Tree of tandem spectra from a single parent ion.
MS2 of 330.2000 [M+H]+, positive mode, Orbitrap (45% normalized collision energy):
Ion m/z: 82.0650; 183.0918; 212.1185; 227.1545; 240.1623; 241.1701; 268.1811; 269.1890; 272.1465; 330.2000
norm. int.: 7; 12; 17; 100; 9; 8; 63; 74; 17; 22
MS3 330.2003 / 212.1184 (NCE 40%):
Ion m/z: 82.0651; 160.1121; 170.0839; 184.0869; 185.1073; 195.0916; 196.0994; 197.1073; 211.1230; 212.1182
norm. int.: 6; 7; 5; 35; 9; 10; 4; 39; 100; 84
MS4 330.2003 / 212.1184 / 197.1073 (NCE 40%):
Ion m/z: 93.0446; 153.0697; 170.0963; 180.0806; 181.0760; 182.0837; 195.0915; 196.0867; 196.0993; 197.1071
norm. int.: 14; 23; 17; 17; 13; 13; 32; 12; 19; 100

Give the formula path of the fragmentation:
C19H28N3S+, minus C6H14S gives C13H14N3+, minus HN gives C13H13N2+
Question: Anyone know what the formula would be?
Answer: C19H27N3S
Question: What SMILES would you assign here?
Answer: CCSC1=NC2(CCNCC2)N=C1c1ccc(C(C)(C)C)cc1
